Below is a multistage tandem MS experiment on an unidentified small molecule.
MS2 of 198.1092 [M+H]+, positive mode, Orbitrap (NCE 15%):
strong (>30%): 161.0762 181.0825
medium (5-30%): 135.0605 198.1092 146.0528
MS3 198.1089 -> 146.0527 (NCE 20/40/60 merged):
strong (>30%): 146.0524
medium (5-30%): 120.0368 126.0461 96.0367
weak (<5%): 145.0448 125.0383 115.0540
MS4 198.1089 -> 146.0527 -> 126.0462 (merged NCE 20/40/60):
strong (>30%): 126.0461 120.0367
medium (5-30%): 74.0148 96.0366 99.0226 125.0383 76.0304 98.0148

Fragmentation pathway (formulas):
C11H14F2N+ -(CH7FN)-> C10H7F+ -(FH)-> C10H6+
{"formula": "C11H13F2N", "name": "Mofegiline", "smiles": "NCC(=CF)CCc1ccc(F)cc1"}
